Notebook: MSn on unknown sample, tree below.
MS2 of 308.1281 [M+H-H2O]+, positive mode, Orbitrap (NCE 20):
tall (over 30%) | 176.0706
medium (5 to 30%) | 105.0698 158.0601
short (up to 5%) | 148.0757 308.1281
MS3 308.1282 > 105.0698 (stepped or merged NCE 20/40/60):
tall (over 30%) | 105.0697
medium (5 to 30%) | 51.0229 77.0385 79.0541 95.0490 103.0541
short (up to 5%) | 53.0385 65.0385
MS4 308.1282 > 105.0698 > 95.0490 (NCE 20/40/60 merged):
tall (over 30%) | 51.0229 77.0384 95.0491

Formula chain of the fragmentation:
C19H18NO3+ -(C11H9NO3)-> C8H9+
Formula	C19H19NO4
Smiles	c1(-c2ccc(C(O)CNC(=O)Cc3cccc(C)c3)o2)ccco1
